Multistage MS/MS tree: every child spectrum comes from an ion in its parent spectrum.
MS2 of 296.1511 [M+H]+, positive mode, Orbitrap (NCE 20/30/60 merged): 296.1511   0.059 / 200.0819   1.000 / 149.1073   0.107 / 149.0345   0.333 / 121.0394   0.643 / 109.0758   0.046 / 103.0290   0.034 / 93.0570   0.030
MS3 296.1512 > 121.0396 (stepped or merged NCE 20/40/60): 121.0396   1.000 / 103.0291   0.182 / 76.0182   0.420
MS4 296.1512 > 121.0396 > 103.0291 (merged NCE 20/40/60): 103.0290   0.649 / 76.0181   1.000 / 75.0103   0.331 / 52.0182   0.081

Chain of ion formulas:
C16H18N5O+ -(C10H13N3)-> C6H5N2O+ -(H2O)-> C6H3N2+
Empirical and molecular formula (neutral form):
C16H17N5O
Structure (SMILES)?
Cc1n[nH]c(C)c1C1CCCN1C(=O)c1ccc(C#N)cn1
